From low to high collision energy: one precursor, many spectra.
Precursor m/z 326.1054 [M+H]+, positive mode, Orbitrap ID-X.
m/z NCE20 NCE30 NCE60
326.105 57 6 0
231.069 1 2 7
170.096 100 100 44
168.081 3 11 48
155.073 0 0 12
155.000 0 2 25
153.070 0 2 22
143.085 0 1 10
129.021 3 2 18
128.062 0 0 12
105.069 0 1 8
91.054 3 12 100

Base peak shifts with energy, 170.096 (C12H12N+) first, then 91.054 (C7H7+) at the top of the ramp.
{"formula": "C18H16ClN3O", "smiles": "O=C(Nc1ccc(Cl)nc1)C(Cc1ccccc1)n1cccc1"}
